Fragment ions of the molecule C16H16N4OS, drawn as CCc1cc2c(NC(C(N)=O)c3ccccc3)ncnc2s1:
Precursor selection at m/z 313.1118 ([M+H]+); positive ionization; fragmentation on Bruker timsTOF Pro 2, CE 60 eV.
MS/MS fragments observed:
abundant, over 30%: m/z 252.0593 106.0655 79.0545 150.0252 165.0358 163.0327 180.0595 225.0488 148.0095
less abundant, 5 to 30%: m/z 226.0551 268.0902 77.0389 192.0682 193.0763 218.0708 120.9986
